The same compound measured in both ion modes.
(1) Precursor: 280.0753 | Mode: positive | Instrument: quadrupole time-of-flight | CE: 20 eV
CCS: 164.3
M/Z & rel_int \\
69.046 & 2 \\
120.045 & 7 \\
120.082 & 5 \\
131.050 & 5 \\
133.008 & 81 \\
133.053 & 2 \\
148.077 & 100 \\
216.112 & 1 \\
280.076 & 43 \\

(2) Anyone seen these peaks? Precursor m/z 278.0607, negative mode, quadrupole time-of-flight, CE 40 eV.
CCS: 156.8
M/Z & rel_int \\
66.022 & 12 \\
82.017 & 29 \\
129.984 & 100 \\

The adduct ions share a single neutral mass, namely 279.0680 from 280.0753 as [M+H]+; 279.0680 from 278.0607 as [M-H]-.
Formula	C12H13N3O3S
Fragments	from the [M-H]- precursor, 129.984 C3H2N2O2S-
Smiles	CC1CN(S(=O)(=O)c2cn[nH]c2)c2ccccc2O1
